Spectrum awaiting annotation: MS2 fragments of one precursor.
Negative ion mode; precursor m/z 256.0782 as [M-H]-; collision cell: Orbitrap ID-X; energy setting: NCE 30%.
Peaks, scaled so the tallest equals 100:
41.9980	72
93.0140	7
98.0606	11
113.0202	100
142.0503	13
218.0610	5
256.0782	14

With [M-H]- as the ion type, we get M = 256.0782 + 1.0073 = 257.0855.
Candidates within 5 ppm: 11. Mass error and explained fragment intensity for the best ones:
C6H14F2N5O2P +0.6 ppm, 90%
C10H15F4NS -2.6 ppm, 55%
C12H13F2NO3 -3.4 ppm, 98%
The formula C12H13F2NO3 best accounts for the observed fragments, at -3.4 ppm and RDBE 6.
Peak-by-peak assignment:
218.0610 C12H9FNO2-, loss of FH3O
142.0503 C6H8NO3-, loss of C6H4F2
113.0202 C6H3F2-, loss of C6H9NO3
98.0606 C5H8NO-, loss of C7H4F2O2
93.0140 C6H2F-, loss of C6H10FNO3
41.9980 CNO-, loss of C11H12F2O2; cyanate
Product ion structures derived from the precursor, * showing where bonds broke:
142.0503 *C(=O)NCCCCC(=O)O
113.0202 *c1cc(F)ccc1F
It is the C12H13F2NO3 compound drawn as O=C(O)CCCCNC(=O)c1cc(F)ccc1F.
